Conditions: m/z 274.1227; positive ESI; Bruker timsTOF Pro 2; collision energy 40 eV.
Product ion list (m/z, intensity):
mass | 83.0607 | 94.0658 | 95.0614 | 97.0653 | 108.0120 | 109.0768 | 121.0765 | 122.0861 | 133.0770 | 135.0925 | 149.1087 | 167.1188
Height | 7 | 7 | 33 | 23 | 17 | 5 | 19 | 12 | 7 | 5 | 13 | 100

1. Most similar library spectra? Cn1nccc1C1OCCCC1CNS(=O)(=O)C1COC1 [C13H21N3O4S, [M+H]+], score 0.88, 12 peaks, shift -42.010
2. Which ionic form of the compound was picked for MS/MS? [M+H]+
3. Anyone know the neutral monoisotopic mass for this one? 273.1147
4. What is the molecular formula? C11H19N3O3S
5. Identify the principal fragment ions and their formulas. 167.1188 C9H15N2O+; 149.1087 C9H13N2+; 133.0770 C8H9N2+; 121.0765 C7H9N2+; 108.0120 C2H6NO2S+; 97.0653 C6H9O+; 95.0614 C5H7N2+; 94.0658 C6H8N+
6. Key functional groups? sulfonamide, pyrazole
7. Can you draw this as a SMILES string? Cn1nccc1C1OCCCC1CNS(C)(=O)=O
